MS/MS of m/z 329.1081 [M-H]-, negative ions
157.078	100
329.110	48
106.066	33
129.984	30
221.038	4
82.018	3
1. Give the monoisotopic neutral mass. 330.1150
2. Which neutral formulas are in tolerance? C8H20ClFN8OS (+0.1 ppm), C16H18N4O2S (+1.0 ppm), C12H23FO7S (+1.6 ppm); 65 CHNOPSFCl formulas within 10 ppm
3. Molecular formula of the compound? C16H18N4O2S
4. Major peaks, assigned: 221.038 C10H9N2O2S-; 157.078 C10H9N2-; 129.984 C3H2N2O2S-
5. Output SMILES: Cc1cccc(-n2ccnc2S(=O)(=O)CCCc2cn[nH]c2)c1
6. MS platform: Bruker timsTOF Pro 2
7. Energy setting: stepped 20/40/60 eV
8. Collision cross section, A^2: 172.0
